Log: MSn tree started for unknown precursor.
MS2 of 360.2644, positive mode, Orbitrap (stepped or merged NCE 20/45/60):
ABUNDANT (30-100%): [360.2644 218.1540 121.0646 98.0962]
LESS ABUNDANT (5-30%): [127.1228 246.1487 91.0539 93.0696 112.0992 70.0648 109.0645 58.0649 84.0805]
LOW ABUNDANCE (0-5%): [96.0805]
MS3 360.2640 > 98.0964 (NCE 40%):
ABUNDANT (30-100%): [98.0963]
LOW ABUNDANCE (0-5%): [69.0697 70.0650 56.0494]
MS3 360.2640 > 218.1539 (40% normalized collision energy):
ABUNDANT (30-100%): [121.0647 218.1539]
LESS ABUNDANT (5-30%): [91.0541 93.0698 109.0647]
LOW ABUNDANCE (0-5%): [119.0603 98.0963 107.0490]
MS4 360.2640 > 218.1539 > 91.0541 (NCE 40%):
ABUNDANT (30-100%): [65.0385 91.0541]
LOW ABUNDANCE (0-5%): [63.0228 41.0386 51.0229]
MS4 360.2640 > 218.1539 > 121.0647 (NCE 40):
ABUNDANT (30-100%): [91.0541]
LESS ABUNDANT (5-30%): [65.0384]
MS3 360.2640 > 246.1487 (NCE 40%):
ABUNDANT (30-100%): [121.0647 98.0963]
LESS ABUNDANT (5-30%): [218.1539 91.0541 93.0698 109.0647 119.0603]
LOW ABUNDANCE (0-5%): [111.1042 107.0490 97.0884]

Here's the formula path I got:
C21H34N3O2+ -(C15H22N2O2)-> C6H12N+
C21H34N3O2+ -(C7H14N2O)-> C14H20NO+ -(C7H13NO)-> C7H7+
C21H34N3O2+ -(C7H14N2O)-> C14H20NO+ -(C6H11N)-> C8H9O+
C21H34N3O2+ -(C6H14N2)-> C15H20NO2+
Adduct: [M+H]+
Formula: C21H33N3O2
Smiles: Cc1ccccc1OCC(=O)N1CCC(CN2CCN(C)CC2C)CC1
